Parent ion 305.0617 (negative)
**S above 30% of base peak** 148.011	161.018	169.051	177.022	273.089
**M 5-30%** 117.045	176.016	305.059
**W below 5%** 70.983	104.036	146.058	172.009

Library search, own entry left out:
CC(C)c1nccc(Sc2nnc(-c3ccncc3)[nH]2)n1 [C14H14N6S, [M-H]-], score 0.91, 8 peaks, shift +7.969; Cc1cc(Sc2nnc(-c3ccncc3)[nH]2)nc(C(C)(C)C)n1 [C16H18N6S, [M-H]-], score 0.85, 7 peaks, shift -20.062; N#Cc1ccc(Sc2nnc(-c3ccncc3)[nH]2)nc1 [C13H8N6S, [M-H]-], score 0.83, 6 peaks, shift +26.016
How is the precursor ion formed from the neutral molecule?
[M-H]-
Candidate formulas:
C15H10N6S (+0.7 ppm), C12H17ClFN2O2P (-3.4 ppm), C12H16F2N2OS2 (+5.8 ppm), C11H15F5O2S (-7.6 ppm), C7H17ClFN4O4P (+9.7 ppm); 74 CHNOPSFCl formulas within 10 ppm
Empirical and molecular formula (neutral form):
C15H10N6S
Molecular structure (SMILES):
n1c(Sc2nnc(-c3ccncc3)[nH]2)cnc2ccccc12
Instrument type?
Bruker timsTOF Pro 2
Energy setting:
40 eV
CCS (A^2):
172.4
